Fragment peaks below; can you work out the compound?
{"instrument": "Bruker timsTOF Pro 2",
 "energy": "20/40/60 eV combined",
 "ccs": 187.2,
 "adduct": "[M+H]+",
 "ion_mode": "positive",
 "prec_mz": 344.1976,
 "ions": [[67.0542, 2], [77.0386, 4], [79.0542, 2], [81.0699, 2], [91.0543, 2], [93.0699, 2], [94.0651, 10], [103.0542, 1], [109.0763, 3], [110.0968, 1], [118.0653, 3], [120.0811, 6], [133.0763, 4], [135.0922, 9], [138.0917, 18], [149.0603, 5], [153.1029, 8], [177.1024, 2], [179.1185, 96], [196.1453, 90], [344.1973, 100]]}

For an [M+H]+ ion, the uncharged species has mass 344.1976 - 1.0073 = 343.1903 Da.
Taking C19H25N3O3 from the 40 candidates at 10 ppm (+2.1 ppm error, RDBE 9).
Subformula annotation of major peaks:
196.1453 C10H18N3O+, loss of C9H8O2
179.1185 C10H15N2O+, loss of C9H11NO2
153.1029 C8H13N2O+, loss of C11H13NO2
138.0917 C8H12NO+, loss of C11H14N2O2
135.0922 C8H11N2+, loss of C11H15NO3
Explained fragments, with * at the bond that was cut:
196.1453 *NC1CCc2c(nc(C)n2CCO)C1
179.1185 *C1CCc2c(nc(C)n2CCO)C1
135.0922 *C1CCc2c(nc(C)n2*)C1
Spectrum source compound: c12c(nc(C)n1CCO)CC(NC(=O)c1cc(C)cc(C)c1O)CC2, C19H25N3O3.
